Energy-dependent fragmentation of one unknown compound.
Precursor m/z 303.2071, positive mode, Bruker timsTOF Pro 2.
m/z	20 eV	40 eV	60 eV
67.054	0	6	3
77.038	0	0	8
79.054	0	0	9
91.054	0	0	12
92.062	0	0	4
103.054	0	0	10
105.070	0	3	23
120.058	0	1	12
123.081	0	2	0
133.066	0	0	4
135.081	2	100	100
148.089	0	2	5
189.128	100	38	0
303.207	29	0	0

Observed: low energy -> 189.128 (C13H17O+) base peak; high energy -> 135.081 (C9H11O+) base peak.
{"adduct": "[M+H]+", "fragments": "189.128 C13H17O+, 135.081 C9H11O+, 120.058 C8H8O+, 105.070 C8H9+, 103.054 C8H7+, 91.054 C7H7+", "formula": "C18H26N2O2", "name": "1-[1-(3-methoxy-4-methylphenyl)cyclopentanecarbonyl]pyrrolidin-3-amine", "smiles": "COc1cc(C2(C(=O)N3CCC(N)C3)CCCC2)ccc1C"}
